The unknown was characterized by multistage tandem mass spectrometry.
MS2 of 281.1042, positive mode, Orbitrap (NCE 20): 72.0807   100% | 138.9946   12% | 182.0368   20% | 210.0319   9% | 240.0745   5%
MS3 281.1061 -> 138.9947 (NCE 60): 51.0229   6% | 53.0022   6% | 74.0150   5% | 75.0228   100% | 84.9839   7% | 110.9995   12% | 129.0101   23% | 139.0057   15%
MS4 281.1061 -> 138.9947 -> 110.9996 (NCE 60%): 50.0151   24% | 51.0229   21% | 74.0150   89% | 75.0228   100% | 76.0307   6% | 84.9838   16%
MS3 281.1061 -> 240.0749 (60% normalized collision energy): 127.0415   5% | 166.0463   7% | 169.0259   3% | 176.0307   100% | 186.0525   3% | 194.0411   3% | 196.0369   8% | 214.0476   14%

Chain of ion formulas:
C14H18ClN2O2+ -(C7H14N2O)-> C7H4ClO+ -(CO)-> C6H4Cl+
The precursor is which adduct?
[M+H]+
Molecular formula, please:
C14H17ClN2O2
Structural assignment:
CC(NC(=O)c1ccc(Cl)cc1)C(=O)N1CCCC1
